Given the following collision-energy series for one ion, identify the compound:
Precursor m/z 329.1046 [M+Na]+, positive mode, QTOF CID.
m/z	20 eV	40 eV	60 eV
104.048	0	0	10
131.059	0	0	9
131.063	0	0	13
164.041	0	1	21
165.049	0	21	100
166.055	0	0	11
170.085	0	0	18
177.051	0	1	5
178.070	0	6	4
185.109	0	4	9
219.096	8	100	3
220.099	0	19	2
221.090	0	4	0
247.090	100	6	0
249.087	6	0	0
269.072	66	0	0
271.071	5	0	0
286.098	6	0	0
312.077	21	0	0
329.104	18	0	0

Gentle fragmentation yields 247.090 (C13H15N2OS+) as the main ion, while stronger fragmentation makes 165.049 (C8H9N2S+) the main ion.
Major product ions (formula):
312.077 C14H15N3NaO2S+, 269.072 C13H14N2NaOS+, 247.090 C13H15N2OS+, 219.096 C12H15N2S+, 165.049 C8H9N2S+, 131.063 C5H11N2S+, 104.048 C7H6N+
Proposed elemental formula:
C14H18N4O2S
In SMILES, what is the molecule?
Cc1cc(C)c(C#N)c(SC(C(=O)NC(N)=O)C(C)C)n1
Structure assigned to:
{2-[(3-cyano-4,6-dimethylpyridin-2-yl)sulfanyl]-3-methylbutanoyl}urea
